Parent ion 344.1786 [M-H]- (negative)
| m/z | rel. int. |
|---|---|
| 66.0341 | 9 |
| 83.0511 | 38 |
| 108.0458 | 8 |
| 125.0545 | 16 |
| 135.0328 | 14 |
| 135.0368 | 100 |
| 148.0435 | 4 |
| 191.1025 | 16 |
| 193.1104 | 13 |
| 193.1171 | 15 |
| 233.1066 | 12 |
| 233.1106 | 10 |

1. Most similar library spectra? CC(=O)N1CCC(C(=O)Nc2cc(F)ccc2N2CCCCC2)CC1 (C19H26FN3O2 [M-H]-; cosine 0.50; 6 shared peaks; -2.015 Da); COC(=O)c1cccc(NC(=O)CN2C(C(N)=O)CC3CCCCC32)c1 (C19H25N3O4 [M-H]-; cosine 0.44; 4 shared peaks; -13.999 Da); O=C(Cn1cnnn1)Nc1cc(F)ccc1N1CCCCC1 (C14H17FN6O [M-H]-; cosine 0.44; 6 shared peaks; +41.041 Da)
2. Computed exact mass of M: 345.1853
3. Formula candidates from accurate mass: C10H27N5O8 (-0.3 ppm), C19H24FN3O2 (+1.8 ppm), C19H27N3OS (-4.7 ppm), C14H30F2NO4P (-6.3 ppm); 41 CHNOPSFCl formulas within 10 ppm
4. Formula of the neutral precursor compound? C19H24FN3O2
5. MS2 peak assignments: 233.1106 C13H14FN2O-; 193.1171 C11H14FN2-; 135.0368 C7H4FN2-; 135.0328 C7H5NO2-; 66.0341 C4H4N-
6. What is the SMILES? Cc1onc(C)c1CCC(=O)Nc1cc(F)ccc1N1CCCCC1
7. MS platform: Bruker timsTOF Pro 2
8. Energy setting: 60 eV
9. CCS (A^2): 182.4
